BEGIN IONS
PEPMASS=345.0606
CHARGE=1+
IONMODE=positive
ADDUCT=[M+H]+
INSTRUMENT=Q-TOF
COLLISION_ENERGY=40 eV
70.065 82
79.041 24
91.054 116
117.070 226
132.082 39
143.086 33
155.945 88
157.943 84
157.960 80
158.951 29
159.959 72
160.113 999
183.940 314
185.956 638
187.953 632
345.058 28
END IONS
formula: C17H17BrN2O
groups: amide; benzene ring; pyridine; pyrrolidine; aryl bromide
smiles: c1ncc(C(=O)N2CCCC2Cc2ccccc2)cc1Br
